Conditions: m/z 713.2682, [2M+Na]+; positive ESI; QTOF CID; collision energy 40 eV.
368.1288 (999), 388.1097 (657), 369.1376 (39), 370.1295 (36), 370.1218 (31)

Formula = C19H23NO3S
